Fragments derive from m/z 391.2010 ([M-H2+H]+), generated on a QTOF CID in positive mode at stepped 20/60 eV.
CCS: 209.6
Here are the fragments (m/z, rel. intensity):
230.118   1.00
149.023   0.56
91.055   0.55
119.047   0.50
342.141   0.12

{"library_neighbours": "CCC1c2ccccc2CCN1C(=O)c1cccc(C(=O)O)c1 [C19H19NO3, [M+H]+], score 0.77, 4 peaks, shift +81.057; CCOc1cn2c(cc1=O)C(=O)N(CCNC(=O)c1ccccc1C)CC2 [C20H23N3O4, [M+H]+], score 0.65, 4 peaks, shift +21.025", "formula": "C24H28N2O3", "fragments": "230.118 C14H16NO2+, 91.055 C7H7+", "rdbe": "12", "smiles": "Cc1ccc(C(=O)N2CCCC(C(=O)NCCc3ccc4c(c3)CCO4)C2)cc1"}
